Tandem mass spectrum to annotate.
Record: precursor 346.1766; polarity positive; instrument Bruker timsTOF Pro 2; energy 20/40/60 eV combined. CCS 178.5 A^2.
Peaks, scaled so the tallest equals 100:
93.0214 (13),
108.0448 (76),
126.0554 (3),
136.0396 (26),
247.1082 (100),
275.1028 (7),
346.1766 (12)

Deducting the [M+H]+ adduct from the precursor gives 346.1766 - 1.0073 = 345.1693 Da.
Candidate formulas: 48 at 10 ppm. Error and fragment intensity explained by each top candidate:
C18H23N3O4 +1.4 ppm, 100%
C13H24ClN7O2 +3.8 ppm, 100%
C12H24N7O3P +4.3 ppm, 100%
C11H20FN9O3 +5.8 ppm, 100%
Fragment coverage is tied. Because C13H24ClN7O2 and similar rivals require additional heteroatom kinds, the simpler C18H23N3O4 is chosen (+1.4 ppm; RDBE 9).
Main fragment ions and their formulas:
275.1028 C14H15N2O4+, loss of pyrrolidine (C4H9N)
247.1082 C13H15N2O3+, loss of C5H9NO
136.0396 C7H6NO2+, loss of C11H18N2O2
108.0448 C6H6NO+, loss of C12H18N2O3
93.0214 C5H3NO+, loss of C13H21N2O3
Pretty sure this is COc1cccc(C(=O)N2C(C(=O)N3CCCC3)CC3OCCC32)n1 - formula checks out as C18H23N3O4.
